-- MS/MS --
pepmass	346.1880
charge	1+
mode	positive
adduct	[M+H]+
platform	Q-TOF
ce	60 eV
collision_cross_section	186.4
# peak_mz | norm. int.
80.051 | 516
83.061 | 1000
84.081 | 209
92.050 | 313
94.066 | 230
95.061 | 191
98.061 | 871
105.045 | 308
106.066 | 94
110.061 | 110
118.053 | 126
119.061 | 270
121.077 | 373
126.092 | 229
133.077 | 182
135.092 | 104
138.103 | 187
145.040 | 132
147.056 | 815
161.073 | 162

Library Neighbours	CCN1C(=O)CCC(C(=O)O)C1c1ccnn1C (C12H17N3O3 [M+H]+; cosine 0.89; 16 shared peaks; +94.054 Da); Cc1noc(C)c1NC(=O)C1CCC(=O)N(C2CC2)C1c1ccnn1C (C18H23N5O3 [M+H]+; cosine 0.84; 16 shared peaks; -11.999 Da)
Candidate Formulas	C17H23N5O3 (+1.8 ppm), C14H27ClF3N3O (+3.6 ppm), C11H24N9O2P (+4.8 ppm); 37 CHNOPSFCl formulas within 10 ppm
Formula	C17H23N5O3
Fragments	147.056 C8H7N2O+, 121.077 C7H9N2+, 98.061 C5H8NO+, 83.061 C4H7N2+, 80.051 C5H6N+
Groups	amide; lactam; pyrazole
Smiles	N(C(=O)C1CCC(=O)N(CC)C1c1ccnn1C)c1c(C)noc1C
Name	(2S,3S)-N-(3,5-dimethyl-1,2-oxazol-4-yl)-1-ethyl-2-(1-methyl-1H-pyrazol-5-yl)-6-oxopiperidine-3-carboxamide
